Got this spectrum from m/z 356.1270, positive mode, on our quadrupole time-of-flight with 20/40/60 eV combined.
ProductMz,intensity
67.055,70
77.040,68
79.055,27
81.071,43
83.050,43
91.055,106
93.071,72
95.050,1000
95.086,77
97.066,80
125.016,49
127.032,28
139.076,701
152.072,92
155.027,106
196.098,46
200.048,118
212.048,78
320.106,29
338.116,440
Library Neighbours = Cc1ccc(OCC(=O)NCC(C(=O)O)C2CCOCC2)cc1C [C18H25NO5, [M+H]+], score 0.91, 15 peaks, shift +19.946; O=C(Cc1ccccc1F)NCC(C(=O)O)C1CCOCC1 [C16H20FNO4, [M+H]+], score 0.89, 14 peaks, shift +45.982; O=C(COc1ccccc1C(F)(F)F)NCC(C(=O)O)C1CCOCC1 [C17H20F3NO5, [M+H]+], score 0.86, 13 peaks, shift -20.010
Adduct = [M+H]+
Candidate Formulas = C10H20Cl2FN9 (-1.6 ppm), C17H22ClNO5 (+3.0 ppm), C8H18F5N7OS (-4.6 ppm), C11H14F5N7O (+4.9 ppm), C10H18F5N3O5 (+8.6 ppm); 79 CHNOPSFCl formulas within 10 ppm
Formula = C17H22ClNO5
Fragments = 338.116 C17H21ClNO4+, 155.027 C8H8ClO+, 139.076 C8H11O2+, 95.050 C6H7O+, 91.055 C7H7+
Diagnostic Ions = 77.040 = phenyl
Smiles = Cc1ccc(Cl)c(OCC(=O)NCC(C(=O)O)C2CCOCC2)c1
